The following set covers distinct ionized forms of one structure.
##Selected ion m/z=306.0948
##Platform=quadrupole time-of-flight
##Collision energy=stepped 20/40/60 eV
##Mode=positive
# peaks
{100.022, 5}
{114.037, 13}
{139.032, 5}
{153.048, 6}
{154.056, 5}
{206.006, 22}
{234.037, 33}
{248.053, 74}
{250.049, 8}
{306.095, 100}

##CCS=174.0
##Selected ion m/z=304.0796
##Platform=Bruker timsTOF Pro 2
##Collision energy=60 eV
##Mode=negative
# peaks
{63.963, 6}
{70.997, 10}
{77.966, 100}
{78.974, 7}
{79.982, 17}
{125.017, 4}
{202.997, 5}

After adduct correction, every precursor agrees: 305.0875 from 306.0948 as [M+H]+, 305.0869 from 304.0796 as [M-H]-.
FORMULA: C11H19N3O3S2
FRAGMENTS: from the [M-H]- precursor, 202.997 C6H7N2O2S2-, 79.982 H2NO2S-, 78.974 HNO2S-, 77.966 NO2S-, 63.963 O2S-
SMILES: Cc1nc(N(CCCCO)C2CC2)sc1S(N)(=O)=O
